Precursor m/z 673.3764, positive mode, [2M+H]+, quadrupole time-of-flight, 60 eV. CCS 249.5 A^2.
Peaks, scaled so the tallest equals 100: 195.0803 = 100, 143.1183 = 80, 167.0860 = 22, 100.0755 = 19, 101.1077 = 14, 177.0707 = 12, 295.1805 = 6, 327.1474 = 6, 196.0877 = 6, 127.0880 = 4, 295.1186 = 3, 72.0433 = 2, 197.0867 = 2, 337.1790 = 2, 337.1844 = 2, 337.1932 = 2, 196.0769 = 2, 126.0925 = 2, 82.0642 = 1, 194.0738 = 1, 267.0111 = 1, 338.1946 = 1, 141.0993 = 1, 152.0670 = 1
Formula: C21H24N2O2
Smiles: CC(=O)N1CCCN(C(=O)C2CC2c2ccc3ccccc3c2)CC1
